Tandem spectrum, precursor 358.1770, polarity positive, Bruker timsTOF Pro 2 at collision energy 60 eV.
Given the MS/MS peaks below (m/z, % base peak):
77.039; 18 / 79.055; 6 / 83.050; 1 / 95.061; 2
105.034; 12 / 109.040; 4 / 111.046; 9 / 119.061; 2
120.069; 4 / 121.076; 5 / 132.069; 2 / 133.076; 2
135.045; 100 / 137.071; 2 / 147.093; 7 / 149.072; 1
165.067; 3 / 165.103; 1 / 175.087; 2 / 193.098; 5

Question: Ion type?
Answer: [M+H]+
Question: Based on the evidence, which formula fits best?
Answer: C19H23N3O4
Question: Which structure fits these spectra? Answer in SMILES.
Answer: CN(Cc1ccc2c(c1)OCO2)C(=O)C1CCCOC1c1nccn1C
Question: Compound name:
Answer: (2R,3R)-N-[(1,3-dioxaindan-5-yl)methyl]-N-methyl-2-(1-methyl-1H-imidazol-2-yl)oxane-3-carboxamide
